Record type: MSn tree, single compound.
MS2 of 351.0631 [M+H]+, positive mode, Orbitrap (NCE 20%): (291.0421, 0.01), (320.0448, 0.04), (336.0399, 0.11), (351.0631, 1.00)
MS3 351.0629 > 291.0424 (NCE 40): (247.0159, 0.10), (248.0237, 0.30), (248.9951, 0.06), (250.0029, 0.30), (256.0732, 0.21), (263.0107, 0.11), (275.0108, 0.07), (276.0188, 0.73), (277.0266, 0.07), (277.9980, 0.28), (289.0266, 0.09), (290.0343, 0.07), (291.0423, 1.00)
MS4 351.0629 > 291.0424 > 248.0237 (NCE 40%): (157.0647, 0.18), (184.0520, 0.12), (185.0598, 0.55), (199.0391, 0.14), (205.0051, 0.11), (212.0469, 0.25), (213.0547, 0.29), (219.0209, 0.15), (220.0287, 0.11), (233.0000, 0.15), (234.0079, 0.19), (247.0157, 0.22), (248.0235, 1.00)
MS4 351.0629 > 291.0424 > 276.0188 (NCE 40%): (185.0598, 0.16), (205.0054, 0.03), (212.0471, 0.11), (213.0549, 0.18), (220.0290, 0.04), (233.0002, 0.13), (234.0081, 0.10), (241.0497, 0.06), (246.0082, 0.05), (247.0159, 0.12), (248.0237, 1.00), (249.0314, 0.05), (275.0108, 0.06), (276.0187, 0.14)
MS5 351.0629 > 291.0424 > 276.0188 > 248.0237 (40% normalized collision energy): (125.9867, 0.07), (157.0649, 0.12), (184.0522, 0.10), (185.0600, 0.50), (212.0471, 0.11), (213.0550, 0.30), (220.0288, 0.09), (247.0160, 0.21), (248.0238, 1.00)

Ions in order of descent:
C17H16ClO6+ -(C2H4O2)-> C15H12ClO4+ -(C2H3O)-> C13H9ClO3+
C17H16ClO6+ -(C2H4O2)-> C15H12ClO4+ -(CH3)-> C14H9ClO4+ -(CO)-> C13H9ClO3+
1. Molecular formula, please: C17H15ClO6
2. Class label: Benzofurans
3. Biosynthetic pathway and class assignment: Polyketides; Aromatic polyketides; Griseofulvins
4. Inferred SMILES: C1(=O)C=C(C)C2(Oc3c(Cl)c(OC)cc(OC)c3C2=O)C(OC)=C1
5. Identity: Dehydrogriseofulvin
6. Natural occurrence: Penicillium concentricum
